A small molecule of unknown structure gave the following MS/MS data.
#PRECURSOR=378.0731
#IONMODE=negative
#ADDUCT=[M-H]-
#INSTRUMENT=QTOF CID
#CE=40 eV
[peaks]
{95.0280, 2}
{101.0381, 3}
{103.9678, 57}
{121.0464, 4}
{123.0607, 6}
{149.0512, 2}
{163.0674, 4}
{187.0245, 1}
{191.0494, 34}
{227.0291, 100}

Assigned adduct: [M-H]-. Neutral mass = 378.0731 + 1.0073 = 379.0804 Da.
Elemental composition C17H15F2N3O3S (+0.4 ppm, RDBE 11), picked from 148 formulas within 10 ppm.
Fragment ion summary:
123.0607 C8H8F-, loss of C9H6FN3O3S
121.0464 C8H6F-, loss of C9H8FN3O3S
Match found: C17H15F2N3O3S / Cc1ccc(CS(=O)(=O)Nc2nnc(-c3cc(F)ccc3C)o2)cc1F
